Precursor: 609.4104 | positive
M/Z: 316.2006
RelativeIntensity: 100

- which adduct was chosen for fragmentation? [2M+Na]+
- Neutral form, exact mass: 293.2103
- Composition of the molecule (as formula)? C16H27N3O2
- PRECURSOR_FORMULA: C32H54N6NaO4+
- Which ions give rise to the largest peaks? 316.2006 C16H27N3NaO2+
- Which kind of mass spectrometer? Bruker timsTOF Pro 2
- CE: 20 eV
- Collision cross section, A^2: 250.0
